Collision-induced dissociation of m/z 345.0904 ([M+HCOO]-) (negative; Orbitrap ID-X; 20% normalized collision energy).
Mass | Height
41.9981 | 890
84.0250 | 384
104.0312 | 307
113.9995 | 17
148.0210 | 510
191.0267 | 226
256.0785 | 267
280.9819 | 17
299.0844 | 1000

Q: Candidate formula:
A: C13H14F2N2O4
Q: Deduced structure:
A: NC(=O)C(F)(F)C1(O)CN(C(=O)OCc2ccccc2)C1
